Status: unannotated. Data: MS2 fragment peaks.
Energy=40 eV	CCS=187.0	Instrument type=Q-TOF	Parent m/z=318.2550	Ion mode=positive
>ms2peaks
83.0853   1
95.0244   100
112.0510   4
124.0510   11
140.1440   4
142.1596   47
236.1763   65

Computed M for [M+H]+: 318.2550 - 1.0073 = 317.2477
Accurate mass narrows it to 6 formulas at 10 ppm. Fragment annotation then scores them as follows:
C16H32FN3O2 -0.4 ppm, 22%
C17H36NO2P -2.0 ppm, 22%
C18H36ClNO -2.6 ppm, 22%
C19H31N3O +3.2 ppm, 99%
C12H28FN9 +8.0 ppm, 22%
Fragment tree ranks C19H31N3O first (+3.2 ppm, RDBE 6).
Candidate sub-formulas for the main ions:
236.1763 C13H22N3O+, loss of C6H10
142.1596 C9H20N+, loss of C10H12N2O
140.1440 C9H18N+, loss of C10H14N2O
124.0510 C5H6N3O+, loss of C14H26
95.0244 C4H3N2O+, loss of C15H29N
Assigned: 1-cyclohexyl-3-[3-(2,2-dimethylpropyl)pyrrolidine-1-carbonyl]-1H-pyrazole / C19H31N3O / CC(C)(C)CC1CCN(C(=O)c2ccn(C3CCCCC3)n2)C1
